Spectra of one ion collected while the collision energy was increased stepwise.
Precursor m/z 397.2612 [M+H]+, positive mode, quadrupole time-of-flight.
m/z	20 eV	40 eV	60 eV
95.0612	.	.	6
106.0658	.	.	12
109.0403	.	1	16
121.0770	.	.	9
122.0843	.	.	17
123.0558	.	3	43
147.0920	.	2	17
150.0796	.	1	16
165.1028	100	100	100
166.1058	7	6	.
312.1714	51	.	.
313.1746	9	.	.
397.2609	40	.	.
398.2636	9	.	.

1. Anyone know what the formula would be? C23H32N4O2
2. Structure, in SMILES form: Cc1cccc(N(CC(=O)N2CCCCC2)C(=O)c2cn(C)nc2C(C)(C)C)c1
